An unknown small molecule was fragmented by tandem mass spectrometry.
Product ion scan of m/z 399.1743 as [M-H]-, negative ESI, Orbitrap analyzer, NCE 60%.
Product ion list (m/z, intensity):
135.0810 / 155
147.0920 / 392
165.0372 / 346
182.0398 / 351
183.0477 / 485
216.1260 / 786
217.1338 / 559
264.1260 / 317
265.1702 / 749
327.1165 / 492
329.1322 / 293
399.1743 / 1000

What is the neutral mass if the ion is [M-H]-? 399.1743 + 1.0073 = 400.1816 Da.
5 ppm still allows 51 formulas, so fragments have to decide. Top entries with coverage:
C12H26F2N8O3S -0.2 ppm, 94%
C22H28N2O3S -1.2 ppm, 100%
C16H29N6O2PS +1.4 ppm, 100%
C13H30FN6O3PS -1.5 ppm, 94%
C15H25FN8O2S +2.6 ppm, 100%
Fragment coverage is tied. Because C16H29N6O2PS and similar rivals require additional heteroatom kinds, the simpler C22H28N2O3S is chosen (-1.2 ppm; RDBE 10).
Working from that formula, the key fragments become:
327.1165 C18H19N2O2S-, loss of C4H8O
217.1338 C13H17N2O-, loss of C9H10O2S
216.1260 C13H16N2O-, loss of C9H11O2S
183.0477 C9H11O2S-, loss of C13H16N2O
182.0398 C9H10O2S-, loss of C13H17N2O
165.0372 C9H9OS-, loss of C13H18N2O2
147.0920 C9H11N2-, loss of C13H16O3S
Solution: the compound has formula C22H28N2O3S and SMILES Cc1cc(C)c(S(=O)(=O)Nc2ccc3c(c2)N(C(=O)C(C)C)CCC3)cc1C.
